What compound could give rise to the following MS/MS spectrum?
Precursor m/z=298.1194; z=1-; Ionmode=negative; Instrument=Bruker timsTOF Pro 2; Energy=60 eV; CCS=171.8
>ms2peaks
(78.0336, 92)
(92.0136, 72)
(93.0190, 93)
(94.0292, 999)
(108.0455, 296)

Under [M-H]-, neutral M equals 298.1194 + 1.0073 = 299.1267 Da.
formula_candidates=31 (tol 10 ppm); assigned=C16H17N3O3; error=-1.1 ppm; rdbe=10
What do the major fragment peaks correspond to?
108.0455 C6H6NO-, loss of C10H10N2O2
94.0292 C5H4NO-, loss of C11H12N2O2
92.0136 C5H2NO-, loss of C11H14N2O2
78.0336 C5H4N-, loss of C11H12N2O3
Interpreted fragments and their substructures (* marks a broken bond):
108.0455 *Cn1ccccc1=O
94.0292 *n1ccccc1=O
92.0136 *n1ccccc1=O
78.0336 *c1cccnc1
We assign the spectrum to 2-(2-oxo-1,2-dihydropyridin-1-yl)-N-[(2R,3S)-2-(pyridin-3-yl)oxolan-3-yl]acetamide, formula C16H17N3O3, SMILES C(=O)(Cn1ccccc1=O)NC1CCOC1c1cccnc1.
